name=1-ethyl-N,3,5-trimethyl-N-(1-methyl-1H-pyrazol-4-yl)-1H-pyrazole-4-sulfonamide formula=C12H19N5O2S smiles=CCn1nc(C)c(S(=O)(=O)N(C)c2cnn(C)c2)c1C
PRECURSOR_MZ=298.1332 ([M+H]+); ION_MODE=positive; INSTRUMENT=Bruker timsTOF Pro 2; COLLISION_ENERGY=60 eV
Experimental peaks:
{109.077 [100]  97.076 [36]  124.100 [22]  95.061 [20]  96.069 [19]  108.081 [9]  80.050 [7]  144.036 [6]}
